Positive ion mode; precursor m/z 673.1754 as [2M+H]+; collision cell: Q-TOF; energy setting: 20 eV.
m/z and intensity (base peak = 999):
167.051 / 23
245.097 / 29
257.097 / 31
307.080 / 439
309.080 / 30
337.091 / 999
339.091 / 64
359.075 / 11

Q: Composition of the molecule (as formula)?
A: C17H17FO4S
Q: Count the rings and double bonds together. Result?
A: 9
Q: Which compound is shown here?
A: 6-fluoro-8-{[(3-methoxyphenyl)methanesulfinyl]methyl}-2,4-dihydro-1,3-benzodioxine
Q: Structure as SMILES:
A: COc1cccc(CS(=O)Cc2cc(F)cc3c2OCOC3)c1
